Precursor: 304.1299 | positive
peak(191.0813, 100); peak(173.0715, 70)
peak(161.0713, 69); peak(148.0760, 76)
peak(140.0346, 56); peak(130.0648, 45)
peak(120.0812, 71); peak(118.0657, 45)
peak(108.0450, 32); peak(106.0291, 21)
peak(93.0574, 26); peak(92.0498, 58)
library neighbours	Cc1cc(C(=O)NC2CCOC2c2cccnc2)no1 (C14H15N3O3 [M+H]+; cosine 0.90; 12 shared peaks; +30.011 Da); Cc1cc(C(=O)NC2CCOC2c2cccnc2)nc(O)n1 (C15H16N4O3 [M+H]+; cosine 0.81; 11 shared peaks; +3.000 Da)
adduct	[M+H]+
formula	C15H17N3O4
fragments	191.0813 C10H11N2O2+; 173.0715 C10H9N2O+; 161.0713 C9H9N2O+; 148.0760 C9H10NO+; 120.0812 C8H10N+
smiles	COCc1cc(C(=O)NC2CCOC2c2cccnc2)no1
instrument	Bruker timsTOF Pro 2
collision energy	40 eV
ccs	176.8
